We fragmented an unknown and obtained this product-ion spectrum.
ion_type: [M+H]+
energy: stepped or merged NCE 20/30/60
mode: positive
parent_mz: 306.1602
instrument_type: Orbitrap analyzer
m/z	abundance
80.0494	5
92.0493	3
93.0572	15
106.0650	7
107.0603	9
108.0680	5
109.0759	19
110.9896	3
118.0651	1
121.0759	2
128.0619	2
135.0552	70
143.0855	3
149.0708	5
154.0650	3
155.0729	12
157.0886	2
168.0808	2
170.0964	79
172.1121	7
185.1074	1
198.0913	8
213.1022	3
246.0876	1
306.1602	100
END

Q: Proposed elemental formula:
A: C19H19N3O
Q: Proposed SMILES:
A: Cc1ccc(-n2cccc2CC(=O)NCc2ccncc2)cc1
Q: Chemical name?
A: 2-[1-(4-METHYLPHENYL)-1H-PYRROL-2-YL]-N-[(PYRIDIN-4-YL)METHYL]ACETAMIDE
